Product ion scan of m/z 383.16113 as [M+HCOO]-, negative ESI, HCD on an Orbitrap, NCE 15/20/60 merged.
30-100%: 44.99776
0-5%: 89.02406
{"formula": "C20H22N2O3", "precursor_ion": "C21H23N2O5-", "smiles": "C(C)(Oc1ccccc1)C(=O)NCC(O)c1ccc2c(ccn2C)c1"}
